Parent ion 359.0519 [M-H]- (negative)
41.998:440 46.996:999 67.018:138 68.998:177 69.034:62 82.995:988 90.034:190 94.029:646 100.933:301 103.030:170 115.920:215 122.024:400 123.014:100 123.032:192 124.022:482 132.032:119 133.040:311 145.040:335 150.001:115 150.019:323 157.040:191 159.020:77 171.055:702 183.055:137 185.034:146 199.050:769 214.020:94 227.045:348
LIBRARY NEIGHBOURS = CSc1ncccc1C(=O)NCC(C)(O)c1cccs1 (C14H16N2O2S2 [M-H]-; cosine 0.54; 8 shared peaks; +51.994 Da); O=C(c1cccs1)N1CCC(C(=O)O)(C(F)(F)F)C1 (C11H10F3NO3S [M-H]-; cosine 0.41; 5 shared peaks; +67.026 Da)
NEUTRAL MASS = 360.0602
FORMULA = C17H16N2O3S2
FRAGMENTS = 199.050 C11H7N2O2-, 124.022 C6H6NS-, 94.029 C5H4NO-, 82.995 C4H3S-, 46.996 CH3S-
SMILES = CSc1ncccc1C(=O)NCC(O)(c1ccoc1)c1cccs1
INSTRUMENT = Orbitrap ID-X
COLLISION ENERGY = NCE 60
